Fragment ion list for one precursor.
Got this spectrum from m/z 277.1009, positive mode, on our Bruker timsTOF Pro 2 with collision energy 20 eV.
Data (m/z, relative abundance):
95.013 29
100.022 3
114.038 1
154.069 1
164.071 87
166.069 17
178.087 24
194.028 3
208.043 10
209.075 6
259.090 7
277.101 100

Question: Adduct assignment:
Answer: [M+H]+
Question: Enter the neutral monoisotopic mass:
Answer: 276.0932
Question: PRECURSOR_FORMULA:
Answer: C14H17N2O2S+
Question: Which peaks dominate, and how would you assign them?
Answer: 178.087 C10H12NO2+; 164.071 C9H10NO2+; 95.013 C5H3O2+
Question: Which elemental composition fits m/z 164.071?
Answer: C9H10NO2+
Question: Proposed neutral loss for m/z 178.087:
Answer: C4H5NS
Question: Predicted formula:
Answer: C14H16N2O2S
Question: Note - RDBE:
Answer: 8
Question: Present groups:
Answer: amide; piperidine; furan; thiazole
Question: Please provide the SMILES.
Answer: Cc1csc(C2CCCCN2C(=O)c2ccco2)n1
